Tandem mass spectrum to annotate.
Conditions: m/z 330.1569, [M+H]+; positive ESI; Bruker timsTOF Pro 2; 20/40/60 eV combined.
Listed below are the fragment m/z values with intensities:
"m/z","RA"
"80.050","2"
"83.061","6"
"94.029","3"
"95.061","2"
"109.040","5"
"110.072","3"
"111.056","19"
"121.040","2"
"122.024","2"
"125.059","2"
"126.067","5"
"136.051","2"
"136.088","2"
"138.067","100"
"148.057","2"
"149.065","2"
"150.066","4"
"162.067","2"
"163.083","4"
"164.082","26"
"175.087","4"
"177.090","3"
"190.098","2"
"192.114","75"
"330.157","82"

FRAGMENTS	192.114 C10H14N3O+, 164.082 C8H10N3O+, 138.067 C6H8N3O+, 111.056 C5H7N2O+, 83.061 C4H7N2+
FORMULA	C16H19N5O3
RDBE	10
SMILES	Cn1ccnc(N2CCC(NC(=O)c3ncccc3O)CC2)c1=O
NAME	3-hydroxy-N-[1-(4-methyl-3-oxo-3,4-dihydropyrazin-2-yl)piperidin-4-yl]pyridine-2-carboxamide
